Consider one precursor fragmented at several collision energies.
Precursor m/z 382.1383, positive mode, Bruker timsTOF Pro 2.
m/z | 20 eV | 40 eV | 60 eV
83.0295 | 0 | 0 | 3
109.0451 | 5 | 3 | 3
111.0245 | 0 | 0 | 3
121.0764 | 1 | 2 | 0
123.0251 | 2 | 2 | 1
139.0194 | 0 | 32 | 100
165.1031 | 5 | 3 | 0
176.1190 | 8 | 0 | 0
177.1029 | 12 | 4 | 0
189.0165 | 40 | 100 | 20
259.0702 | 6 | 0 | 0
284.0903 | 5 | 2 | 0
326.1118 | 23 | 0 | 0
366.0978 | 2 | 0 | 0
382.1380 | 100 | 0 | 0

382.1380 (C18H19F3N3O3+) dominates at low energy and 139.0194 (C7H4FO2+) at high energy.
Ion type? [M+H]+
Fragment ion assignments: 326.1118 C15H15F3N3O2+; 189.0165 C8H4F3O2+; 139.0194 C7H4FO2+
Give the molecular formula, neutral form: C18H18F3N3O3
What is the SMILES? CCc1nnc(C23CCC2CCN3C(=O)c2ccc(OC(F)F)cc2F)o1
